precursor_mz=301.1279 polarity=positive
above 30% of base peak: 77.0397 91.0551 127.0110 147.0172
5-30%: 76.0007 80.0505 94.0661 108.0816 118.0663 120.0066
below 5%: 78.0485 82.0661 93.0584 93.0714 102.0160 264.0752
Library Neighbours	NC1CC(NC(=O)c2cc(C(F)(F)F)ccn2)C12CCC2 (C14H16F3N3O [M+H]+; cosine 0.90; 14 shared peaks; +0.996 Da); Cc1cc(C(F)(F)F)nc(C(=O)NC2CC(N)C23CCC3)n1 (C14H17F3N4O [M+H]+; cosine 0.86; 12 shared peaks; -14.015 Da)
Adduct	[M+H]+
Neutral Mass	300.1198
Formula	C13H15F3N4O
Rdbe	7
Smiles	NC1CC(NC(=O)c2cc(C(F)(F)F)ncn2)C12CCC2
Instrument	Bruker timsTOF Pro 2
Collision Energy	60 eV
Ccs	171.0
